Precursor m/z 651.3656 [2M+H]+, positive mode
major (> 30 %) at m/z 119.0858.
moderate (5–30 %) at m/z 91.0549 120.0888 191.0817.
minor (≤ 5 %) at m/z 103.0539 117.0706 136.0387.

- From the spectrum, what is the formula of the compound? C19H23N3O2
- Any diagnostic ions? 91.0549 = benzyl/tropylium
- Can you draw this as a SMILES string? CCc1ccc(CNC(=O)NCc2cccc(C(=O)NC)c2)cc1
- Can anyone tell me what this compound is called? 3-[({[(4-ethylphenyl)methyl]carbamoyl}amino)methyl]-N-methylbenzamide
- MS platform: Bruker timsTOF Pro 2
- Collision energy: 60 eV
- Collision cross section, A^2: 243.8
